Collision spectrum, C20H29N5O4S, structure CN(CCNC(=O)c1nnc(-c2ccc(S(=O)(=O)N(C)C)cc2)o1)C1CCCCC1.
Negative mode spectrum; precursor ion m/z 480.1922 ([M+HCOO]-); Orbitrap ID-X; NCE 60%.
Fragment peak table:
strong (>30%): 41.9980 [CNO-] 44.9976
medium (5-30%): 144.0319
